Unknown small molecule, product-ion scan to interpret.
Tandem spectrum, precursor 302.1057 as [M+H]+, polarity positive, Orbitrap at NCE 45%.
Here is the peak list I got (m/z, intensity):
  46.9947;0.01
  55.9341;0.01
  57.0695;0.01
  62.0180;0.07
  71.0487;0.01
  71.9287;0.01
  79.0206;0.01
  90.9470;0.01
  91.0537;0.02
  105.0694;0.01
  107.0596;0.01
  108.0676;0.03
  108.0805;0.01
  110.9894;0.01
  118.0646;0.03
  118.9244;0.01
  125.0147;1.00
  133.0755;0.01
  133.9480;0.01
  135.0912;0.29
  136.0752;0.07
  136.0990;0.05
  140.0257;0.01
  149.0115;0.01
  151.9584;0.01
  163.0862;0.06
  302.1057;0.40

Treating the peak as [M+H]+ leaves a neutral of 302.1057 - 1.0073 = 301.0984 Da.
Searched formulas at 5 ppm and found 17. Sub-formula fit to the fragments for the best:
C16H16ClN3O +0.8 ppm, 91%
C15H16N3O2P +1.4 ppm, 91%
C12H17FN3O3P -2.4 ppm, 91%
C13H17ClFN3O2 -3.0 ppm, 91%
C14H21ClNO2P -4.7 ppm, 66%
The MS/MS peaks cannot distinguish C16H16ClN3O from C15H16N3O2P. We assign C16H16ClN3O (+0.8 ppm error, RDBE 10).
Going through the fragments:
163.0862 C9H11N2O+, loss of C7H6ClN
136.0752 C8H10NO+, loss of C8H7ClN2
135.0912 C8H11N2+, loss of C8H6ClNO
125.0147 C7H6Cl+, loss of C9H11N3O; chlorobenzyl
108.0676 C6H8N2+, loss of C10H9ClNO
Here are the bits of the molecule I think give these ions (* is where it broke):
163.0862 *C(=O)c1cc2c(nn1)CCCC2
136.0752 *C(=O)NCc1ccccc1*
135.0912 *c1cc2c(nn1)CCCC2
125.0147 *Cc1ccccc1Cl
Spectrum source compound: C(NC(=O)c1cc2c(nn1)CCCC2)c1ccccc1Cl, C16H16ClN3O.
